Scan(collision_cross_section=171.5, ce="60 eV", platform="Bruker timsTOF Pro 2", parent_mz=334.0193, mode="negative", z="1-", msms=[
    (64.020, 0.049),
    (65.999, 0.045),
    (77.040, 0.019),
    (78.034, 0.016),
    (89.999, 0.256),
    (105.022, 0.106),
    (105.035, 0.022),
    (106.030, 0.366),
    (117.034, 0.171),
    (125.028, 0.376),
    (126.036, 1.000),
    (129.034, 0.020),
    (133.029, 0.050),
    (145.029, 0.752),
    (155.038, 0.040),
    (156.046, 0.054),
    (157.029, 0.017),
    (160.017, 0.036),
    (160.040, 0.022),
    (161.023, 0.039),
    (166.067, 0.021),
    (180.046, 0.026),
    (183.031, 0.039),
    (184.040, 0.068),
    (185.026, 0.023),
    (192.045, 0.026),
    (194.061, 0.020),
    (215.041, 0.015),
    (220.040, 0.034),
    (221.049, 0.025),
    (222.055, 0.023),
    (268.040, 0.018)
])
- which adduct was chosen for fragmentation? [M-H]-
- Propose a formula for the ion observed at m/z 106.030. C6H4NO-
- Best-fit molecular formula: C15H10FNO5S
- Report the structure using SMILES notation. O=c1ccc2cc(S(=O)(=O)Nc3cc(O)cc(F)c3)ccc2o1
